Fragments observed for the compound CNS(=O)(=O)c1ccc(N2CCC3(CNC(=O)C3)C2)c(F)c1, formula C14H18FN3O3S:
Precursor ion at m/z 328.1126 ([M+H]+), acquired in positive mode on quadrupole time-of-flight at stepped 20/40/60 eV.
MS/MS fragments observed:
# Strong
328.1134 [C14H19FN3O3S+], 297.0726 [C13H14FN2O3S+], 249.1044, 233.1094 [C13H14FN2O+], 217.0451 [C8H10FN2O2S+], 176.0873 [C11H11FN+]
# Medium
174.0723 [C11H9FN+], 162.0716 [C10H9FN+], 140.0500 [C10H6N+], 138.0358, 124.0754 [C7H10NO+], 123.0488, 122.0404 [C7H5FN+]
# Weak
189.0917, 135.0475, 123.0687, 112.0769 [C6H10NO+], 110.0605 [C6H8NO+], 83.0494 [C5H7O+], 67.0429 [C4H5N+]
Ion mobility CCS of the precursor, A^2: 184.8
